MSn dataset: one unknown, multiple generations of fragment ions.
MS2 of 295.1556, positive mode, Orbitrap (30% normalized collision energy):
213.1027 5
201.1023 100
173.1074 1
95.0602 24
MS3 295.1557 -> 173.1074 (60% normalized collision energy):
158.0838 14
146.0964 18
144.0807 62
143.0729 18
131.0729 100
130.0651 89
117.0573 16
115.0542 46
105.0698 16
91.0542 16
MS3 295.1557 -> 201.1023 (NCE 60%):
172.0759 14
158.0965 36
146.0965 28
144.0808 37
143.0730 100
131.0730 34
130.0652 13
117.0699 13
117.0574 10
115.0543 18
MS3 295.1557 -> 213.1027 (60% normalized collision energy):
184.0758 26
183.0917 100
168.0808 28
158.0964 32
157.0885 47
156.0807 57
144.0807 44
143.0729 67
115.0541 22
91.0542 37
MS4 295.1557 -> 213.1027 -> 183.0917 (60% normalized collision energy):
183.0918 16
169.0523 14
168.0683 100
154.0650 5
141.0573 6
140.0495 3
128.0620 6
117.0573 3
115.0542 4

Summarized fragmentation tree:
C17H19N4O+ -(C6H6N2O)-> C11H13N2+
C17H19N4O+ -(C5H6N2)-> C12H13N2O+
C17H19N4O+ -(C4H6N2)-> C13H13N2O+ -(CH2O)-> C12H11N2+
1. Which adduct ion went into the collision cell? [M+H]+
2. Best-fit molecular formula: C17H18N4O
3. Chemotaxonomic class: Indoles and derivatives / N-alkylindoles
4. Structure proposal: Cc1[nH]cnc1CN1CCc2c(c3ccccc3n2C)C1=O
5. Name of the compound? alosetron
